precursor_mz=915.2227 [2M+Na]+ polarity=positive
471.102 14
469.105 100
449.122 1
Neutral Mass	446.1164
Formula	C23H24Cl2N2O3
Fragments	469.105 C23H24Cl2N2NaO3+
Instrument	Bruker timsTOF Pro 2
Collision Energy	stepped 20/40/60 eV
Ccs	283.8
